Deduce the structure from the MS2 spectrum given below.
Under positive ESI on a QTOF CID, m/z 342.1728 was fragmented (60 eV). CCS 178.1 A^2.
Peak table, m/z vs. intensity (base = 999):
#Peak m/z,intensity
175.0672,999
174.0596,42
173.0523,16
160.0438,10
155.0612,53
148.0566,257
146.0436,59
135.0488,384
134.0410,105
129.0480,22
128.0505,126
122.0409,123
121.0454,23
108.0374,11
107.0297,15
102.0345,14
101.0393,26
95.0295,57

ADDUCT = [M+H]+
NEUTRAL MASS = 341.1652
FORMULA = C18H20FN5O
RDBE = 11
SMILES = COC1CC(c2ncc[nH]2)N(Cc2ccn(-c3ccccc3F)n2)C1
